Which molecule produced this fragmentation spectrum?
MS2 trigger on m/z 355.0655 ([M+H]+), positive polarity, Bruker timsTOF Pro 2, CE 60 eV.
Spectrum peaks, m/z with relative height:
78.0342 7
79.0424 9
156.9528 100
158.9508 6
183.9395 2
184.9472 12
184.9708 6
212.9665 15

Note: [M+H]+ assumed; M = 355.0655 - 1.0073 = 354.0582 Da.
Allowing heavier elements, C15H19BrN2O3 fits at +0.9 ppm (RDBE 7).
Interpretation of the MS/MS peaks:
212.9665 C7H6BrN2O+, loss of C8H14O2
184.9472 C6H4BrNO+, loss of C9H16NO2
156.9528 C5H4BrN+, loss of C10H16NO3
79.0424 C5H5N+, loss of C10H15BrNO3
78.0342 C5H4N+, loss of C10H16BrNO3
Pretty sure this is 3-[(3-bromopyridin-4-yl)formamido]-2-cyclohexylpropanoic acid, C15H19BrN2O3, SMILES c1cncc(Br)c1C(=O)NCC(C(=O)O)C1CCCCC1.
